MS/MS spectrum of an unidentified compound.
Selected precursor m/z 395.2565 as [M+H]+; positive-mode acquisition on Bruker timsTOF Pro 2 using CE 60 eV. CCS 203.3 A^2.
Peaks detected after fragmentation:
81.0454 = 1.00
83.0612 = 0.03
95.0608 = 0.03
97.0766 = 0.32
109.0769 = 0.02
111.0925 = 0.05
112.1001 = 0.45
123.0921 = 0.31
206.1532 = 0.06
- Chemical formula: C22H30N6O
- Connectivity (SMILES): Cc1ccc(-c2noc(C(C)N3CCN(Cc4ccn(C(C)C)n4)CC3)n2)cc1
